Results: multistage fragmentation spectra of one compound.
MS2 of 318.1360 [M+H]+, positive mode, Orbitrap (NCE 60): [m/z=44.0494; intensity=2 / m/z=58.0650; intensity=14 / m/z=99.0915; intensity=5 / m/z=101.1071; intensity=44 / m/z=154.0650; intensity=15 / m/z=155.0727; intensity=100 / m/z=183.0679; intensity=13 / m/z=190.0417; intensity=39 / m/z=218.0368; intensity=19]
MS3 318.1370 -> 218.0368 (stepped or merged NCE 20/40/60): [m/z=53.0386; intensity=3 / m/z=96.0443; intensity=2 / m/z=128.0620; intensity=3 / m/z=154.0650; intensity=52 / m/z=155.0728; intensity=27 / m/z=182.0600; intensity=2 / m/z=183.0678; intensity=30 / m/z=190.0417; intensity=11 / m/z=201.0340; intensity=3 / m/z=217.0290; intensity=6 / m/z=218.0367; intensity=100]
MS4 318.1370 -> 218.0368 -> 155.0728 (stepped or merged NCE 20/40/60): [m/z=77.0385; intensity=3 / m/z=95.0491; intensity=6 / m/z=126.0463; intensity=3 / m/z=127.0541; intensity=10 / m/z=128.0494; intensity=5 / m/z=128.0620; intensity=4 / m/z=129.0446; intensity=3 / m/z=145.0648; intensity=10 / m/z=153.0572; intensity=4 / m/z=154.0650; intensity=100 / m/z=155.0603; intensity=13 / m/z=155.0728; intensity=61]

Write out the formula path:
C17H21ClN3O+ -(C5H12N2)-> C12H9ClNO+ -(CClO)-> C11H9N+
FORMULA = C17H20ClN3O
SMILES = CN1CCN(C(=O)Cc2cccn2-c2cccc(Cl)c2)CC1
NAME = 2-[1-(3-CHLOROPHENYL)-1H-PYRROL-2-YL]-1-(4-METHYLPIPERAZIN-1-YL)ETHAN-1-ONE
